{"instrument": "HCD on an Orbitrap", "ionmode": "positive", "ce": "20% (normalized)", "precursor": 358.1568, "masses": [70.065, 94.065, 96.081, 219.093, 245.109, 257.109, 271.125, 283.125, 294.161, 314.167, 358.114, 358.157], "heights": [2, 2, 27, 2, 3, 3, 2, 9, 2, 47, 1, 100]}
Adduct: [M+H]+
Formula: C19H20FN3O3
Precursor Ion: C19H21FN3O3+
Smiles: CN1CC2CC1CN2c1cc2c(cc1F)c(=O)c(C(=O)O)cn2C1CC1
Name: Danofloxacin
